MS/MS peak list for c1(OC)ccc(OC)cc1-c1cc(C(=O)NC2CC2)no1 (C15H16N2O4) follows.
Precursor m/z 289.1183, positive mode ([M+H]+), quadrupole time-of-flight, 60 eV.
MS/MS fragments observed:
m/z (Th)	relative abundance
77.0392	373
79.0553	412
89.0388	956
91.0550	999
103.0414	783
108.0573	371
116.0498	401
146.0612	614
